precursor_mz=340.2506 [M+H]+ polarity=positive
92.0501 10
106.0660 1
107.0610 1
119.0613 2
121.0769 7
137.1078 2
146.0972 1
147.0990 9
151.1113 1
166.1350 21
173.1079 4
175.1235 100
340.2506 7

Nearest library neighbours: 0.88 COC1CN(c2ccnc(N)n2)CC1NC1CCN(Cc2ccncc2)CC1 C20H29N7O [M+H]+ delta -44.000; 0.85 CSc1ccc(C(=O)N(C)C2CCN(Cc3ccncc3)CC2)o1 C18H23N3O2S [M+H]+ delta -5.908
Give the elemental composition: C20H29N5
Q: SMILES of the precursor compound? Cc1cc(N(C)C2CCN(Cc3ccncc3)CC2)nc(C(C)C)n1
Which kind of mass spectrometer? Bruker timsTOF Pro 2
Which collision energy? 40 eV
Collision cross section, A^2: 196.1
